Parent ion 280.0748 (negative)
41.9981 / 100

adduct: [M-H]-
formula: C14H16ClNO3
precursor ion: C14H15ClNO3-
rdbe: 7
smiles: C(=O)(NC1CCC(C(=O)O)C1)c1ccc(C)c(Cl)c1
instrument: Orbitrap ID-X
collision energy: NCE 60%
